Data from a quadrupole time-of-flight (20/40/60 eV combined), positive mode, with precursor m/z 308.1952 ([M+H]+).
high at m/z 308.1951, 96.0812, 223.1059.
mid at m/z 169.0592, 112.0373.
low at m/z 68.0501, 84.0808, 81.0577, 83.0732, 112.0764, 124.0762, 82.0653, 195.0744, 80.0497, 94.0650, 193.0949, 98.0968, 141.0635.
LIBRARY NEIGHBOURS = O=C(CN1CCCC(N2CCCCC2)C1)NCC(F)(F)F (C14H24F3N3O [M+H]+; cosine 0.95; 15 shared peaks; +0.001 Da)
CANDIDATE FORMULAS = C9H22FN9O2 (-0.4 ppm), C14H24F3N3O (+2.5 ppm), C11H26ClN7O (-2.6 ppm); 15 CHNOPSFCl formulas within 10 ppm
FORMULA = C14H24F3N3O
RDBE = 3
SMILES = O=C(CN1CCCC1CN1CCCCC1)NCC(F)(F)F
